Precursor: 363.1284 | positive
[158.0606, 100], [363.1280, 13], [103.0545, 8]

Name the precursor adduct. [M+H]+
Possible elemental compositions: C11H18F4N4O5 (-0.6 ppm), C15H13F3N8 (-1.1 ppm), C20H18N4OS (+2.7 ppm), C17H16F2N4O3 (+5.7 ppm), C13H21F3O8 (+6.3 ppm); 106 CHNOPSFCl formulas within 10 ppm
Molecular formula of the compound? C20H18N4OS
Give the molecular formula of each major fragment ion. 158.0606 C10H8NO+
What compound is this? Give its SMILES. Cc1nnc(SCc2ncc(-c3ccccc3)o2)n1Cc1ccccc1
Instrument: Bruker timsTOF Pro 2
CE: 20 eV
Collision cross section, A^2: 190.4
